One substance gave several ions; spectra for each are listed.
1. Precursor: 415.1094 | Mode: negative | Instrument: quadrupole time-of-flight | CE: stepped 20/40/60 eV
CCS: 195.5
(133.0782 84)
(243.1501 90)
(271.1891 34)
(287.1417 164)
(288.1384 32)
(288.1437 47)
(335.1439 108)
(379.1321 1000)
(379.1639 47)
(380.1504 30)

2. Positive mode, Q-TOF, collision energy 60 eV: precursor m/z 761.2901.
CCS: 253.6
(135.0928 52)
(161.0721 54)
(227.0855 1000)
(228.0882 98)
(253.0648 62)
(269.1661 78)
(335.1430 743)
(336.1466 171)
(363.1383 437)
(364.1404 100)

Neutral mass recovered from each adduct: 380.1400 from 415.1094 as [M+Cl]-; 380.1414 from 761.2901 as [2M+H]+.
formula	C18H24N2O5S
fragments	from the [2M+H]+ precursor, 269.1661 C17H21N2O+, 161.0721 C9H9N2O+, 135.0928 C8H11N2+
smiles	Cc1ccc(NC(=O)C2CCCC(C(=O)O)C2)cc1N1CCCS1(=O)=O
name	3-{[3-(1,1-dioxo-1lambda6,2-thiazolidin-2-yl)-4-methylphenyl]carbamoyl}cyclohexane-1-carboxylic acid
